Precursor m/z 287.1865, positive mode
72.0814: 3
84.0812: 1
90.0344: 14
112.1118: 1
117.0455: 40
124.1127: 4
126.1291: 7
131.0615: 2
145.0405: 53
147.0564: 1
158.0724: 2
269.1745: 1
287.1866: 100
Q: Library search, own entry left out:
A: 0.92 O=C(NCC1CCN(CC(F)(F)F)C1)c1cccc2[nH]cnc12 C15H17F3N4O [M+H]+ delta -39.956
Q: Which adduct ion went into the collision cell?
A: [M+H]+
Q: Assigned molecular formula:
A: C16H22N4O
Q: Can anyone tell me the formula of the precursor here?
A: C16H23N4O+
Q: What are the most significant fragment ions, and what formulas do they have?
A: 145.0405 C8H5N2O+, 126.1291 C8H16N+, 124.1127 C8H14N+, 117.0455 C7H5N2+
Q: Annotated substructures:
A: amide; tertiary amine; benzene ring; piperidine; pyrazole
Q: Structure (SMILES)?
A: CCN1CCCC(CNC(=O)c2cccc3[nH]ncc23)C1
Q: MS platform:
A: Bruker timsTOF Pro 2
Q: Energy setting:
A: stepped 20/40/60 eV
Q: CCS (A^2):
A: 175.8
